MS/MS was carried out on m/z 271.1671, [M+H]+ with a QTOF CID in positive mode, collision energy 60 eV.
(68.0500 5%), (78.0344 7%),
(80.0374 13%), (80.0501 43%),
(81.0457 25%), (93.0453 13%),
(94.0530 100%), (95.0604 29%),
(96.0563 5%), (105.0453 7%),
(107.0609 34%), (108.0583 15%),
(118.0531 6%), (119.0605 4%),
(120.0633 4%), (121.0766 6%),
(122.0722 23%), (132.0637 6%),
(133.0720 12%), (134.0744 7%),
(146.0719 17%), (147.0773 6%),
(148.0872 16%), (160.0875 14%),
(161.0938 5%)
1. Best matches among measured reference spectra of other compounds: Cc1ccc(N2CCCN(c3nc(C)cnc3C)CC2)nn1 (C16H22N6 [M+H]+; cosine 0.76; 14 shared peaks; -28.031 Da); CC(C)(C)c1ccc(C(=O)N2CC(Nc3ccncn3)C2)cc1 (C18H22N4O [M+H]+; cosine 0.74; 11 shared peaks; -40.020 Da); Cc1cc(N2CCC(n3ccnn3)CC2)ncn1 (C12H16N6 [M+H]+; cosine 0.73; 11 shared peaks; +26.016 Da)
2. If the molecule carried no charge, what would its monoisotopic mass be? 270.1593
3. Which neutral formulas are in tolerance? C14H18N6 (+2.0 ppm), C10H23FN2O5 (+2.7 ppm), C9H24FN4O2P (-8.4 ppm); 12 CHNOPSFCl formulas within 10 ppm
4. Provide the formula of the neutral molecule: C14H18N6
5. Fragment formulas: 107.0609 C6H7N2+, 95.0604 C5H7N2+, 94.0530 C5H6N2+
6. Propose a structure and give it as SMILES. C1CN(c2ccnnc2)CCN1c1nc(C)cnc1C
